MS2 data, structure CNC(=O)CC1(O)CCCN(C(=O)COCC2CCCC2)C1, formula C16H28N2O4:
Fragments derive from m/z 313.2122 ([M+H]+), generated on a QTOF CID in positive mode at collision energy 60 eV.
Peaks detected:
- Abundant, > 30 %: 96.0811 [C6H10N+]
- Less abundant, 5–30 %: 81.0701 [C6H9+] 124.0763 [C7H10NO+] 79.0546 [C6H7+] 81.0575 [C5H7N+] 110.0606 [C6H8NO+] 110.0972 [C7H12N+] 94.0650 [C6H8N+] 138.0918 [C8H12NO+] 77.0394 [C6H5+] 82.0657 [C5H8N+] 83.0860 [C6H11+] 80.0499 [C5H6N+]
- Low abundance, ≤ 5 %: 108.0811 [C7H10N+] 68.0492 [C4H6N+]
Collision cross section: 177.0
